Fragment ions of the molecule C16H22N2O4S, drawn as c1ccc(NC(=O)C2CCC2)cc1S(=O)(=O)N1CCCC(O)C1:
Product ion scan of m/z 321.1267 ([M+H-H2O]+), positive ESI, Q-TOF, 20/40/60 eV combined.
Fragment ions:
83.0730:35, 98.0603:55,
146.0605:36, 174.0920:100,
206.0641:45, 224.0747:52,
267.0803:83, 321.1276:99
Ion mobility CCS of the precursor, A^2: 173.4
